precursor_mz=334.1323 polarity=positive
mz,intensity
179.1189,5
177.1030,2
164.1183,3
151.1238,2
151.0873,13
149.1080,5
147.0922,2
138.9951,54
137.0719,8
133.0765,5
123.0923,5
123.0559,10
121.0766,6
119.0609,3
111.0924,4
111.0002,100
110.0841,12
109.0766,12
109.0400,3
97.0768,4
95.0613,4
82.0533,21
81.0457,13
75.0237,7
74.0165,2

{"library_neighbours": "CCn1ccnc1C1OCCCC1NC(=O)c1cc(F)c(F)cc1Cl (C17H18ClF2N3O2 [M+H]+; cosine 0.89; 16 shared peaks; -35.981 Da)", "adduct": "[M+H]+", "formula": "C17H20ClN3O2", "smiles": "CCn1ccnc1C1OCCCC1NC(=O)c1cccc(Cl)c1", "instrument": "Bruker timsTOF Pro 2", "collision_energy": "60 eV", "ccs": "180.5"}
